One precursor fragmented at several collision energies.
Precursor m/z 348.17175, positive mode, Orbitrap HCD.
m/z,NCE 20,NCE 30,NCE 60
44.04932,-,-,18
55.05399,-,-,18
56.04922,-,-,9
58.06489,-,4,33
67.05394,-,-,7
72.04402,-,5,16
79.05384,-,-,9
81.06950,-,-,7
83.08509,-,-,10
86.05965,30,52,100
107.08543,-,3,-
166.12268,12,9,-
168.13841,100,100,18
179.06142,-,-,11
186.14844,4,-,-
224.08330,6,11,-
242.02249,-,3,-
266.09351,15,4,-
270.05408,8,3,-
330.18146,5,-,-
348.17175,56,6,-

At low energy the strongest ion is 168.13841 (C10H18NO+), but at high energy 86.05965 (C4H8NO+) outgrows it.
1. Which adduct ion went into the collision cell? [M+H-H2O]+
2. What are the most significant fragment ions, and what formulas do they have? 266.09351 C12H13FN3O3+; 224.08330 C10H11FN3O2+; 179.06142 C9H8FN2O+; 168.13841 C10H18NO+; 166.12268 C10H16NO+; 86.05965 C4H8NO+; 83.08509 C6H11+; 72.04402 C3H6NO+
3. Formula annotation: C18H24FN3O4
4. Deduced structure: NC(=O)c1cc(NC(=O)N2CCOCC2C2CCCCC2O)ccc1F
